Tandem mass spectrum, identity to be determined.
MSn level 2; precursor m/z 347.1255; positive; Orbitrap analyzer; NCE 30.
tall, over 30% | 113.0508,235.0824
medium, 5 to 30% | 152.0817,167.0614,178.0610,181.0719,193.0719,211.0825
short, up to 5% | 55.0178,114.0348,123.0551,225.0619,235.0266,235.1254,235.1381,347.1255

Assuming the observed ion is [M+H]+, M is 347.1255 - 1.0073 = 346.1182 Da.
Of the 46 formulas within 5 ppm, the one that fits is C15H15FN6O3 (-2.1 ppm, RDBE 11).
Working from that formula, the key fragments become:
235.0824 C10H11N4O3+, loss of C5H5FN2
181.0719 C7H9N4O2+, loss of C8H7FN2O
178.0610 C8H8N3O2+, loss of C7H8FN3O
167.0614 C8H8FN2O+, loss of C7H8N4O2
113.0508 C5H6FN2+, loss of C10H10N4O3
Fragmentation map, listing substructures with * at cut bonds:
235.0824 *C(=O)CCn1cnc2c1c(=O)n(C)c(=O)n2C
181.0719 *n1cnc2c1c(=O)n(C)c(=O)n2C
167.0614 *CCC(=O)Nc1ccncc1F
113.0508 *Nc1ccncc1F
ID: Cn1c(=O)c2c(ncn2CCC(=O)Nc2ccncc2F)n(C)c1=O  FORMULA: C15H15FN6O3
